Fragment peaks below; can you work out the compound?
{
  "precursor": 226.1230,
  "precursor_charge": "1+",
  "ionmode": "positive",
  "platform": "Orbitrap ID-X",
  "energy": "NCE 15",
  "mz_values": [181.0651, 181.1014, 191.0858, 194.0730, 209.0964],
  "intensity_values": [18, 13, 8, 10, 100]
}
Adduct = [M+H]+
Formula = C15H15NO
Rdbe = 9
Groups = phenol; primary amine; benzene ring
Smiles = NC1CC1c1ccc(-c2cccc(O)c2)cc1
Name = OG-L002
